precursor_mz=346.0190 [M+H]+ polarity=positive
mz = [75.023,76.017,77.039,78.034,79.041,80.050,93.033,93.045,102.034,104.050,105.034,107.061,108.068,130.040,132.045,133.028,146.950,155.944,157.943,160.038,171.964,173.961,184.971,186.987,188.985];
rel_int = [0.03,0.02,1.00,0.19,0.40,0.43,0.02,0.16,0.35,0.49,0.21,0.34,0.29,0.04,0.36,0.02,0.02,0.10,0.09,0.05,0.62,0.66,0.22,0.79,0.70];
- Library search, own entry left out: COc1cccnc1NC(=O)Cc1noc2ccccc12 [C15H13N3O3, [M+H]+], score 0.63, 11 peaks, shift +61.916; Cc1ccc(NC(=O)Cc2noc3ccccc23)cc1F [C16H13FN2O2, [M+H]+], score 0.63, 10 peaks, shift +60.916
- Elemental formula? C15H12BrN3O2
- Fragment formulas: 186.987 C6H8BrN2+, 171.964 C5H5BrN2+, 77.039 C6H5+
- Molecular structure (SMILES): CN(C(=O)Cc1noc2ccccc12)c1ncccc1Br
- Which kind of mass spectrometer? Bruker timsTOF Pro 2
- CE: 60 eV
- Collision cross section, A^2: 165.6
